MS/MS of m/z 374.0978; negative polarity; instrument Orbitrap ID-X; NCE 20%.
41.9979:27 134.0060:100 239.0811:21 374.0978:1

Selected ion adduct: [M-H]-. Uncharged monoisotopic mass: 375.1041. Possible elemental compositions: C19H11F2N7 (+1.8 ppm), C15H16F3N3O5 (+2.3 ppm), C21H17N3O2S (+2.5 ppm), C14H27Cl2NO4S (+3.4 ppm); 61 CHNOPSFCl formulas within 5 ppm. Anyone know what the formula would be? C21H17N3O2S. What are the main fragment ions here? 41.9979 CNO-. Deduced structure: O=C(NCCNC(=O)c1cccc2ccccc12)c1nc2ccccc2s1.
